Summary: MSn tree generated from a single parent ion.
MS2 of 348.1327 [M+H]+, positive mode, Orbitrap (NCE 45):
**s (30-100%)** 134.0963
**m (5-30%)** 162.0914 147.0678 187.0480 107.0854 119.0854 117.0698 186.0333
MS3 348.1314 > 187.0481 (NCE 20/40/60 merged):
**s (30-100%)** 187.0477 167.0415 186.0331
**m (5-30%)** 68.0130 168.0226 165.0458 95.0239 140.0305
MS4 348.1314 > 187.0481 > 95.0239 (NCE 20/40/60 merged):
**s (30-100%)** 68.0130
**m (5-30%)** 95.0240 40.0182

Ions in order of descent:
C18H17F3N3O+ -(C10H11NO)-> C8H6F3N2+
Proposed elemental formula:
C18H16F3N3O
Structure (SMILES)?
c12ccccc1nc(C(F)(F)F)n2CC(=O)Nc1cc(C)cc(C)c1
What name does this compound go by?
N-(3,5-dimethylphenyl)-2-[2-(trifluoromethyl)-1H-benzimidazol-1-yl]acetamide
